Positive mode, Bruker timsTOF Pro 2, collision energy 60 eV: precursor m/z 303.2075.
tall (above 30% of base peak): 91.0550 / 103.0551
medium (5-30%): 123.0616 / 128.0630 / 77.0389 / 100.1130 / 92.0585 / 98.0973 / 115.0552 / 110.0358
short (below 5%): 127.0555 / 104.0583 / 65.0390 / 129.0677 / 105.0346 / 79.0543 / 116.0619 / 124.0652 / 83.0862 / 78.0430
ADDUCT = [M+H]+
FORMULA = C18H26N2O2
SMILES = O=C(NC1CC(CO)(c2ccccc2)C1)N1CCCCCC1
